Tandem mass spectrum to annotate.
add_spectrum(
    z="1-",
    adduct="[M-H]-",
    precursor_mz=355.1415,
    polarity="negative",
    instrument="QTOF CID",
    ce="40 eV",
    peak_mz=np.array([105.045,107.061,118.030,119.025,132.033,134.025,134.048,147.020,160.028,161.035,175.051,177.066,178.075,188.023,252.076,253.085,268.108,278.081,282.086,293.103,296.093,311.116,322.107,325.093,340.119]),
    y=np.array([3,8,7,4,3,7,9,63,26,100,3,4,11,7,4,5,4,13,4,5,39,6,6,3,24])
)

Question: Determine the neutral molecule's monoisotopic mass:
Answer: 356.1485
Question: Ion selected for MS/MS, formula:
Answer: C18H19N4O4-
Question: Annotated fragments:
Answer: 340.119 C17H16N4O4-, 178.075 C9H10N2O2-, 161.035 C8H5N2O2-, 160.028 C8H4N2O2-, 147.020 C7H3N2O2-
Question: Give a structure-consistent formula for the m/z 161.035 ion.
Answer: C8H5N2O2-
Question: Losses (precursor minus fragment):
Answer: CH3 (a methyl radical) to 340.119
Question: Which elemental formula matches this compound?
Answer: C18H20N4O4
Question: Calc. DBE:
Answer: 11
Question: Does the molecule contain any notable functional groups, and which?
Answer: amide; lactam; methoxy; benzene ring; pyrazole
Question: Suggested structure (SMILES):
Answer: COc1ccc2c(c1)N(C(=O)c1n[nH]c3c1CC(C)OC3C)CC(=O)N2
